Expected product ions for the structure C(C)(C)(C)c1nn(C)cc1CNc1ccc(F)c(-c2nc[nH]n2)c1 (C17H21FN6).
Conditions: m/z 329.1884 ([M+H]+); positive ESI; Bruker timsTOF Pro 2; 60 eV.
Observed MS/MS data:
[
(95.0614,48) C5H7N2+
(97.0774,46) C5H9N2+
(109.0773,100)
(137.1083,34) C8H13N2+
(151.0552,41)
(151.1241,31) C9H15N2+
(179.0736,19) C8H8FN4+
(191.0734,25) C9H8FN4+
]
Collision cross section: 177.9
